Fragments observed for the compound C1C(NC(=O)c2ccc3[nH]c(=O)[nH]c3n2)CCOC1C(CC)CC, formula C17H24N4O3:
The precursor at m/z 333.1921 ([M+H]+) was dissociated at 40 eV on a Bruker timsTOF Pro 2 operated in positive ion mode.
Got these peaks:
67.054:6[C5H7+] 71.050:5[C4H7O+] 81.070:16[C6H9+] 95.086:31[C7H11+] 109.102:4[C8H13+] 134.035:53[C6H4N3O+] 162.030:100[C7H4N3O2+] 179.055:5[C7H7N4O2+]
Ion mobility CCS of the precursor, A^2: 185.1
